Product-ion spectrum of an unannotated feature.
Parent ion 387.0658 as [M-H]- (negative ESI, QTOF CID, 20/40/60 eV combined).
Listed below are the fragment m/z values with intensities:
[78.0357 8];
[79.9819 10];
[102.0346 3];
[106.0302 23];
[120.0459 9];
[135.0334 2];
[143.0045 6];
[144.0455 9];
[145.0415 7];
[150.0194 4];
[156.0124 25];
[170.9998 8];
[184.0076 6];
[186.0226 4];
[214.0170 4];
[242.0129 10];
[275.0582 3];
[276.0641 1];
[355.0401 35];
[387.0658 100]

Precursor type [M-H]-; M(neutral) = 387.0658 + 1.0073 = 388.0731 Da.
formula_candidates=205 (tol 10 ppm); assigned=C18H16N2O6S; error=+0.4 ppm; rdbe=12
Annotated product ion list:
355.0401 C17H11N2O5S-, loss of methanol (CH4O)
242.0129 C9H8NO5S-, loss of C9H7NO
184.0076 C7H6NO3S-, loss of C11H9NO3
170.9998 C6H5NO3S-, loss of C12H10NO3
156.0124 C6H6NO2S-, loss of C12H9NO4
144.0455 C9H6NO-, loss of C9H9NO5S
79.9819 H2NO2S-, loss of C18H13NO4
Substructure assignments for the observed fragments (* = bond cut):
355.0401 *c1ccc(S(N)(=O)=O)cc1C(=O)OCc1ncc(-c2ccccc2)o1
242.0129 *COC(=O)c1cc(S(N)(=O)=O)ccc1OC
184.0076 *c1cc(S(N)(=O)=O)ccc1OC
170.9998 *Oc1ccc(S(N)(=O)=O)cc1*
Assigned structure COc1ccc(S(N)(=O)=O)cc1C(=O)OCc1ncc(-c2ccccc2)o1; molecular formula C18H16N2O6S.
